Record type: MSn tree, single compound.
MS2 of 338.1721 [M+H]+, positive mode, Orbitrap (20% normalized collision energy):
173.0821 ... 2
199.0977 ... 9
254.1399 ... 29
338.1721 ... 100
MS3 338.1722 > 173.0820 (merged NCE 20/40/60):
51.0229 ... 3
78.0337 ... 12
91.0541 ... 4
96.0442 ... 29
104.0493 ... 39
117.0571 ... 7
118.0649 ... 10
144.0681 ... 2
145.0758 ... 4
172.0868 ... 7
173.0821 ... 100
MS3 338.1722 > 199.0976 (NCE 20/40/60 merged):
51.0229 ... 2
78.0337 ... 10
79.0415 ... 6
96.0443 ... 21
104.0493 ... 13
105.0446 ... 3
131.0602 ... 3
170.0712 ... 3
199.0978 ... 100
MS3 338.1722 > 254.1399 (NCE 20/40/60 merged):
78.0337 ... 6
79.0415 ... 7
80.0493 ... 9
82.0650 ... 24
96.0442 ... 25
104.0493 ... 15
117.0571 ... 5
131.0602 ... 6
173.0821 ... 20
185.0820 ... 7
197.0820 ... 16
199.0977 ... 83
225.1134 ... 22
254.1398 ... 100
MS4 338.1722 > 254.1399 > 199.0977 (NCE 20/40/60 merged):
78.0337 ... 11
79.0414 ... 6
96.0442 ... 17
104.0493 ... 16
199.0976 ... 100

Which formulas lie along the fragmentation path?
C17H20N7O+ -(C8H11N3O)-> C9H9N4+
C17H20N7O+ -(C6H9N3O)-> C11H11N4+
C17H20N7O+ -(C3H4N2O)-> C14H16N5+ -(C3H5N)-> C11H11N4+
formula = C17H19N7O
smiles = c1(-c2ccc(N3CCN(Cc4nc(C)no4)CC3)nn2)ccccn1
